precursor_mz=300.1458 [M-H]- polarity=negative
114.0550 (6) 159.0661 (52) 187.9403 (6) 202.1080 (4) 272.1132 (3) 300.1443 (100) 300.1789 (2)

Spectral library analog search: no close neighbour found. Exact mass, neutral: 301.1539. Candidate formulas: C10H20ClN9 (+0.2 ppm), C11H24FNO7 (-2.0 ppm), C12H25F2NO3S (+2.5 ppm), C15H19N5O2 (-2.7 ppm); 11 CHNOPSFCl formulas within 5 ppm. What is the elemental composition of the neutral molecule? C15H19N5O2. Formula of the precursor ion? C15H18N5O2-. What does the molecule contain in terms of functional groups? amide; pyrimidine. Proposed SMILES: O=C(NCCNc1cc(-n2cccc2)ncn1)C1CCCO1. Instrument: Orbitrap ID-X. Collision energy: 20% (normalized).
